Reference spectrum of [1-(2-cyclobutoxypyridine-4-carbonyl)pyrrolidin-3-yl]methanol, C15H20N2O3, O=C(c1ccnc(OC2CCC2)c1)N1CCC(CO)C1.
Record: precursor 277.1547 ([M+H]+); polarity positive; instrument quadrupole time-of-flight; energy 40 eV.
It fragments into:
{"peaks": [[78.0346, 3], [82.0658, 3], [84.0820, 6], [94.0295, 29], [96.0452, 13], [100.0766, 8], [122.0243, 100], [124.0401, 3], [128.0711, 10], [151.0510, 2], [163.0509, 3], [195.1141, 2], [205.0983, 9], [223.1081, 51]]}
Collision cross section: 170.2
